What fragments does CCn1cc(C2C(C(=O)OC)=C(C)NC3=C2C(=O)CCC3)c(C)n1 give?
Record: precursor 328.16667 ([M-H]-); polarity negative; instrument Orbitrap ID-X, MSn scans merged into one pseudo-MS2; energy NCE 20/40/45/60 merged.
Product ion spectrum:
strong (>30%): 158.06101 159.06874 218.08184 328.16530
medium (5-30%): 81.04529 109.07652 130.06621 160.07657 203.05839
weak (<5%): 68.05011 91.04273 157.05322
